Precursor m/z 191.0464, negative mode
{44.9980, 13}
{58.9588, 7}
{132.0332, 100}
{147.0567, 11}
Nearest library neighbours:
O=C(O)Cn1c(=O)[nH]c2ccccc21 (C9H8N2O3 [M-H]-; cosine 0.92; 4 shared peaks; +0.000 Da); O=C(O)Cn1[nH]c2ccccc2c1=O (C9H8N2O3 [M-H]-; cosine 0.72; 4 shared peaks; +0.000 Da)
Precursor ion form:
[M-H]-
Candidate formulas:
C9H8N2O3 (+1.0 ppm), C7H10F2N2S (+2.1 ppm), C6H9FN2O4 (-5.0 ppm)
Identify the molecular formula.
C9H8N2O3
Fragment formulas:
147.0567 C8H7N2O-, 132.0332 C7H4N2O-, 44.9980 CHO2-
Please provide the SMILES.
Cn1c(=O)[nH]c2ccc(C(=O)O)cc21
Instrument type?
Orbitrap ID-X
CE:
NCE 60%
